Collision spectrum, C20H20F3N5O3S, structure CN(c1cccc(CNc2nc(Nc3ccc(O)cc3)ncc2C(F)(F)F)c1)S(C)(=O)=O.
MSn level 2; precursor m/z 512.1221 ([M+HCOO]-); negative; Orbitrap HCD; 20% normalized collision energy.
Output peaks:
466.114;100
446.107;7
388.137;38
